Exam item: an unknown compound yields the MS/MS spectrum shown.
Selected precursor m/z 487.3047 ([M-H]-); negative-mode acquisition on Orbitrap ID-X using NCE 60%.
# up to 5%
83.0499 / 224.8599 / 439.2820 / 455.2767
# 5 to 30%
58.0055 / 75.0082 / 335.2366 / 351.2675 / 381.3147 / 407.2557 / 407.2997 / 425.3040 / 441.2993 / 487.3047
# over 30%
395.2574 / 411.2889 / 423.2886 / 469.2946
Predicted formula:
C29H44O6
NP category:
Terpenoids; Triterpenoids; Oleanane triterpenoids
2D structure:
CC1(C)CCC2(C(=O)O)CCC3=C(CCC4C3(C)CCC3C4(C)CC(O)C(O)C3(C)C(=O)O)C2C1
Best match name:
Polygalic acid
Literature-reported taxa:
Bellis perennis
